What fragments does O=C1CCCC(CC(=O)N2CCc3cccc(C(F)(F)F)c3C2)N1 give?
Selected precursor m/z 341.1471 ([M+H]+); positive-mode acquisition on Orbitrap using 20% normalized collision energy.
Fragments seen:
TALL, 30-100%:
202.0838; 244.0945; 341.1469
MEDIUM, 5-30%:
98.0600; 140.0706; 182.0778; 224.0883
SHORT, 0-5%:
321.1411
